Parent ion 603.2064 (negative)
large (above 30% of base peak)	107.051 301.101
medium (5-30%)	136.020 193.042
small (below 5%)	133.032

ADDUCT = [2M-H]-
FORMULA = C16H15FN2O3
RDBE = 10
SMILES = CNC(=O)c1cc(NC(=O)Cc2cccc(O)c2)ccc1F
INSTRUMENT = Bruker timsTOF Pro 2
COLLISION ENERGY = 20/40/60 eV combined
CCS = 231.6
